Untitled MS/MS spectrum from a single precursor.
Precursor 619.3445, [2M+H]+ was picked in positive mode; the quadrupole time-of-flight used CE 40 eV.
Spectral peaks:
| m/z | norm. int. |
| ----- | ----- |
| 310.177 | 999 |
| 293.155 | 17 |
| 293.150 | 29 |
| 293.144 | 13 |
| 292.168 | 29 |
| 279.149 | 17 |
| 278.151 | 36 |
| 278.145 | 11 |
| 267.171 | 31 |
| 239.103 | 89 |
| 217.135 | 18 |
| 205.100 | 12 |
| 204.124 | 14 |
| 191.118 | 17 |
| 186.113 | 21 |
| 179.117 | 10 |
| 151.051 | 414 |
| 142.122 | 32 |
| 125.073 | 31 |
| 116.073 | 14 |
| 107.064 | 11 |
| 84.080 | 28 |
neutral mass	309.1689
precursor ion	C30H47N6O8+
fragments	310.177 C15H24N3O4+; 278.151 C14H20N3O3+; 151.051 C7H7N2O2+
formula	C15H23N3O4
rdbe	6
groups	amide; methoxy; morpholine
smiles	COCC1CN(C(=O)c2cc(C(N)=O)cn2C)CC(C)(C)O1
